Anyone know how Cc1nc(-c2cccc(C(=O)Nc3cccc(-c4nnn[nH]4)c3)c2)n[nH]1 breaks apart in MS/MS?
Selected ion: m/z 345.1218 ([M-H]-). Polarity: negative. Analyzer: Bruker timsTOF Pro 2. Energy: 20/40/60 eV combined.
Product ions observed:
- +++, 30-100%: 289.110 345.123 183.068 302.105 157.064
- ++, 5-30%: 299.085 273.078 287.093 115.030 246.080 156.056 158.072 221.072 233.072 261.104
- +, 0-5%: 143.025 219.068 271.099 102.035 232.051
